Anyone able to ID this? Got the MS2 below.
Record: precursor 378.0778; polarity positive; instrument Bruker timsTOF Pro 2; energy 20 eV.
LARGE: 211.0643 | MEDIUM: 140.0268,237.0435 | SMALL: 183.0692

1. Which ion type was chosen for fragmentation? [M+H]+
2. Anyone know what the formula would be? C18H17Cl2N3O2
3. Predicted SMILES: Cc1ccc(Cl)cc1NC(=O)NC1CCN(c2ccccc2Cl)C1=O
